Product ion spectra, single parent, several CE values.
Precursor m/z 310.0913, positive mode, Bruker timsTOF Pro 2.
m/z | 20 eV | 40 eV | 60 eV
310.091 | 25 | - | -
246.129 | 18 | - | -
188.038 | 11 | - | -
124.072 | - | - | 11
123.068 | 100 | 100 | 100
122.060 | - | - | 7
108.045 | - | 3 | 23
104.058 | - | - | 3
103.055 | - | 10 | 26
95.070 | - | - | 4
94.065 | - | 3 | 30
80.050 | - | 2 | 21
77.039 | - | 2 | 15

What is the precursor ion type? [M+H]+
Identify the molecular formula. C15H16FNO3S
Proposed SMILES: CC(c1ccccc1F)S(=O)(=O)Cc1ccn(C)c(=O)c1
